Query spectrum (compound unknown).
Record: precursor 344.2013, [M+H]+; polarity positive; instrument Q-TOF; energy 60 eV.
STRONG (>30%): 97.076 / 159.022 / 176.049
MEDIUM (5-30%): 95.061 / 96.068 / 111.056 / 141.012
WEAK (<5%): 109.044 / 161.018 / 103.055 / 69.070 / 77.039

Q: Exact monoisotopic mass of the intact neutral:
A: 343.1930
Q: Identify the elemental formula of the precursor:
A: C16H30N3O3S+
Q: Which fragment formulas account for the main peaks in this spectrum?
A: 159.022 C5H7N2O2S+, 141.012 C5H5N2OS+, 97.076 C5H9N2+, 96.068 C5H8N2+, 95.061 C5H7N2+
Q: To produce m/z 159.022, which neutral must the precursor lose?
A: C11H23NO
Q: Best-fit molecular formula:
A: C16H29N3O3S
Q: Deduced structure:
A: Cc1nn(CC(C)C)c(C)c1S(=O)(=O)NC1CC(C)OC(C)C1
